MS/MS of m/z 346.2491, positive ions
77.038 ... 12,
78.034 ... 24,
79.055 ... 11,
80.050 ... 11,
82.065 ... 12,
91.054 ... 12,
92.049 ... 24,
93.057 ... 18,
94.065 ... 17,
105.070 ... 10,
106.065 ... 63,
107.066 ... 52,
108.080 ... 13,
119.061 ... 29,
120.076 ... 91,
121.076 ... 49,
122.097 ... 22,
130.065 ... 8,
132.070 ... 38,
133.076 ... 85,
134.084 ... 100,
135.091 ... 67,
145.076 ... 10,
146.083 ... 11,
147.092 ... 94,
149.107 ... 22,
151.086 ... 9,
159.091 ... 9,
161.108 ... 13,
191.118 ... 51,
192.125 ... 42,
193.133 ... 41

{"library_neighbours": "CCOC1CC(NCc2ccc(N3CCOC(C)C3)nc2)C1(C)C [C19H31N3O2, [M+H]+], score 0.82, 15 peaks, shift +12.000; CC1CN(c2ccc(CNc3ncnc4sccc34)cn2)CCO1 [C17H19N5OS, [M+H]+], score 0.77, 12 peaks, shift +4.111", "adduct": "[M+H]+", "formula": "C20H31N3O2", "smiles": "CCOC1CC(NCc2ccc(N3CCOC(C)C3)nc2)C12CCC2", "instrument": "Bruker timsTOF Pro 2", "collision_energy": "60 eV", "ccs": "197.3"}
